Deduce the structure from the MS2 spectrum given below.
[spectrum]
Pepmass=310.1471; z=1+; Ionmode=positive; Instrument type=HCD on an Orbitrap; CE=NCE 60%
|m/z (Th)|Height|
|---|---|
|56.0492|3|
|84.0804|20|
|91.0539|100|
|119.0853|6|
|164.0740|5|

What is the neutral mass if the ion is [M+H]+? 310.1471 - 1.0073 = 309.1398 Da.
14 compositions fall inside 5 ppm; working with C16H23NO3S (-0.1 ppm; RDBE 6).
Explaining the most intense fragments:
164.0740 C6H14NO2S+, loss of C10H10O
119.0853 C9H11+, loss of C7H13NO3S
91.0539 C7H7+, loss of C9H17NO3S; benzyl/tropylium
84.0804 C5H10N+, loss of C11H14O3S; tetrahydropyridinium (piperidine type)
56.0492 C3H6N+, loss of C13H18O3S
Putative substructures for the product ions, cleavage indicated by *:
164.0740 *N1CCC(S(C)(=O)=O)CC1
119.0853 *C(CC)c1ccccc1
91.0539 *C(*)c1ccccc1
84.0804 *C1CCN(*)CC1
Identified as CCC(C(=O)N1CCC(S(C)(=O)=O)CC1)c1ccccc1 (molecular formula C16H23NO3S).
